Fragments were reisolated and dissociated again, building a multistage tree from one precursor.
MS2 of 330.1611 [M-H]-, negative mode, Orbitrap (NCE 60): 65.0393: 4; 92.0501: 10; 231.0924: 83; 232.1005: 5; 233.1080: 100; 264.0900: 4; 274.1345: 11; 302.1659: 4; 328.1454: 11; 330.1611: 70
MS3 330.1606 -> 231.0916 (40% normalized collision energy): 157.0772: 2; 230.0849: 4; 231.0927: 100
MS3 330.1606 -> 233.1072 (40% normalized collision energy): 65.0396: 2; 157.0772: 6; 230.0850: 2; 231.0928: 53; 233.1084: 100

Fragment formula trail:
C21H20N3O- -(C5H9NO)-> C16H11N2-
C21H20N3O- -(C5H7NO)-> C16H13N2-
- From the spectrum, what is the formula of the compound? C21H21N3O
- Connectivity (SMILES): Cc1ccc2nc(C(=O)N3CCCC3)cc(Nc3ccccc3)c2c1
